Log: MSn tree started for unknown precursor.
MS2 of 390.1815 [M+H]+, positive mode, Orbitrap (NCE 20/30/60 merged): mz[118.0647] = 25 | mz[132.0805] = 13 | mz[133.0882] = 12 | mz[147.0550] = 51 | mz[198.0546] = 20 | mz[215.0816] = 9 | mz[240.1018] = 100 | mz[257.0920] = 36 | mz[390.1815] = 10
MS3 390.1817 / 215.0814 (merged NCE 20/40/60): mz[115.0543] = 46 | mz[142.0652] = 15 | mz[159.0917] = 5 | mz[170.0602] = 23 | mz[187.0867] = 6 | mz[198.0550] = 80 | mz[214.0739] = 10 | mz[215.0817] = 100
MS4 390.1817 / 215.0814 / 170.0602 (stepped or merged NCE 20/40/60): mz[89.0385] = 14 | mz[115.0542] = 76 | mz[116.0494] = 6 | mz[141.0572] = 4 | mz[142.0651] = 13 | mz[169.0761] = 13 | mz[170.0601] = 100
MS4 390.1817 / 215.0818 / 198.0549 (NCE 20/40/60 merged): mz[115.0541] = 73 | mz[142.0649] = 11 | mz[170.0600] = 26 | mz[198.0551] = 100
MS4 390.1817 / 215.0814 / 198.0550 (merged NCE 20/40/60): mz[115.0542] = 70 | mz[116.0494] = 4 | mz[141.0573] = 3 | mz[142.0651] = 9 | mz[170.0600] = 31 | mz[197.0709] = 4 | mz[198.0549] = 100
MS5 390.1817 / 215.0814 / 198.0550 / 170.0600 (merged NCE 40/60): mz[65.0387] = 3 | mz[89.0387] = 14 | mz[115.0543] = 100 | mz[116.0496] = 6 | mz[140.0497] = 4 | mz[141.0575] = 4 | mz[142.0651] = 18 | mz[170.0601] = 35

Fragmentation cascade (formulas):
C23H24N3O3+, minus C11H13NO gives C12H11N2O2+, minus CH3NO gives C11H8NO+
C23H24N3O3+, minus C11H13NO gives C12H11N2O2+, minus H3N gives C12H8NO2+, minus CO gives C11H8NO+
Molecular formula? C23H23N3O3
Translate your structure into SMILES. CC(=O)Nc1ccc(NC(=O)c2ccoc2CN2c3ccccc3CC2C)cc1
